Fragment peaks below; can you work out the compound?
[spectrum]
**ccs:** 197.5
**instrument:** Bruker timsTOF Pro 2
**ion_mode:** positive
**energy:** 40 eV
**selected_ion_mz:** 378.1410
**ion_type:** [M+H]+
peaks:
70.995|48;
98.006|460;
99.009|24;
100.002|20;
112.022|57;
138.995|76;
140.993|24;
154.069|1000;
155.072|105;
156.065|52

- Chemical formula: C19H24ClN3OS
- Top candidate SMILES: CC(C)(C)c1nc(CN2CCN(C(=O)c3ccc(Cl)cc3)CC2)cs1
